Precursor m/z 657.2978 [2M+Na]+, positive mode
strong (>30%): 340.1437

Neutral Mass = 317.1540
Formula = C17H20FN3O2
Instrument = Bruker timsTOF Pro 2
Collision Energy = 40 eV
Ccs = 248.2
